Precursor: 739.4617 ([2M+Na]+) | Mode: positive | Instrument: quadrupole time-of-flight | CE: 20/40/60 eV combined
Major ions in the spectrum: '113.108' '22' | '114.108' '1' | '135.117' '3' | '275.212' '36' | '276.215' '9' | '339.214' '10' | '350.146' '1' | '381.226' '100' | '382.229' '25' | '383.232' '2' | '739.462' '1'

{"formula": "C20H30N4O2", "smiles": "Cc1nc(CN2CCCN(C(=O)C3C4CC5CC(C4)CC3C5)CC2)no1"}
